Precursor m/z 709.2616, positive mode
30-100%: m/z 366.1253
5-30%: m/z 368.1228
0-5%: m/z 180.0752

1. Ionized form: [2M+Na]+
2. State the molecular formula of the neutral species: C18H21N3O2S
3. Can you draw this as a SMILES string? c1ccsc1C(Cc1ccccc1)NC(=O)CN1CCCNC1=O
4. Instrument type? Bruker timsTOF Pro 2
5. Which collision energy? stepped 20/40/60 eV
6. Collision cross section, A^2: 258.2
